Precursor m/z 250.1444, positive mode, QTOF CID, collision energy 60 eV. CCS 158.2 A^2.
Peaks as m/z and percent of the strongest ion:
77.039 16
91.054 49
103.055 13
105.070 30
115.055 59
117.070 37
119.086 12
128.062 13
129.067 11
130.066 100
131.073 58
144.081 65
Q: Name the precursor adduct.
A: [M+H]+
Q: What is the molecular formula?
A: C14H19NO3
Q: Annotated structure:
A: C(CC(=O)O)N1CCOC(c2ccccc2C)C1
